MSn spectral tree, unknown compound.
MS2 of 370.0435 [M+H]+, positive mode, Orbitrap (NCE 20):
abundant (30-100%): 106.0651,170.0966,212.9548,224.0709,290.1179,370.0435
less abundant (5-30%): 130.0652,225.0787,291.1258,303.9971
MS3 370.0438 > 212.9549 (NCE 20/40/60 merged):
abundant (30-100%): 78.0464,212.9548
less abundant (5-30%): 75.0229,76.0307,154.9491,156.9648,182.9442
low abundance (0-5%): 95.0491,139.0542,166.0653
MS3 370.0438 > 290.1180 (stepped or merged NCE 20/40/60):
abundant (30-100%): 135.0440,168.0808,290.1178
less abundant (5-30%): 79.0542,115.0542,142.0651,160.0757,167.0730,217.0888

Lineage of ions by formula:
C19H17BrNO2+ -(C11H11N)-> C8H6BrO2+
C19H17BrNO2+ -(BrH)-> C19H16NO2+
Which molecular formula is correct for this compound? C19H16BrNO2
Which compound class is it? Organoheterocyclic compounds > Quinolines and derivatives > Hydroquinolines
Q: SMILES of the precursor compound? Brc1cc2c(cc1C1Nc3ccccc3C3C=CCC31)OCO2
